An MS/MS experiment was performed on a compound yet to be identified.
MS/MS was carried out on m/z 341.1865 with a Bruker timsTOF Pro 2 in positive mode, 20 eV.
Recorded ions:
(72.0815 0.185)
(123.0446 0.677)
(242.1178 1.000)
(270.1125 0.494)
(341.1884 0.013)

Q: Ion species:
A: [M+H]+
Q: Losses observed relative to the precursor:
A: C4H9N (pyrrolidine) to 270.1125
Q: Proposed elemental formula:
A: C20H24N2O3
Q: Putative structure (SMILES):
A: Cc1cc(C(=O)NC(Cc2ccccc2)C(=O)N2CCCC2)c(C)o1
